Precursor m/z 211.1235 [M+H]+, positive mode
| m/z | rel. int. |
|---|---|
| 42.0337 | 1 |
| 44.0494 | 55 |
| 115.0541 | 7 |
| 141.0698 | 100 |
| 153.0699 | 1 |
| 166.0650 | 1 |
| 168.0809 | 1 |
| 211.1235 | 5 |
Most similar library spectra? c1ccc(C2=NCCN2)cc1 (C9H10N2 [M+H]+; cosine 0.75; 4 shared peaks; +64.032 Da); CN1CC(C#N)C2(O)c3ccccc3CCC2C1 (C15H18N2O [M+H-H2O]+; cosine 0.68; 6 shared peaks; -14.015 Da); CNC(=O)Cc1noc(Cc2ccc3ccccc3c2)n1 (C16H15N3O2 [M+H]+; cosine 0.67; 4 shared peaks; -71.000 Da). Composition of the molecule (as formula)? C14H14N2. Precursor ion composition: C14H15N2+. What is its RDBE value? 9. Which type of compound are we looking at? Benzenoids / Naphthalenes. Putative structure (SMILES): c1ccc2c(CC3=NCCN3)cccc2c1. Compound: naphazoline. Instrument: Orbitrap ID-X. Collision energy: 60% (normalized).
